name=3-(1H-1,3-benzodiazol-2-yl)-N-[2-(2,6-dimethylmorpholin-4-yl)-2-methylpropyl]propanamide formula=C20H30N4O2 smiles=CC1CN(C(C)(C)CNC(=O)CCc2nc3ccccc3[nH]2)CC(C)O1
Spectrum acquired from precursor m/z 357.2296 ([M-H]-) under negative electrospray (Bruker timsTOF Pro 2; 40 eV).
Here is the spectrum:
* 171.0563 -> 1000;
* 143.0614 -> 708;
* 357.2301 -> 627;
* 242.1302 -> 80;
* 145.0766 -> 26
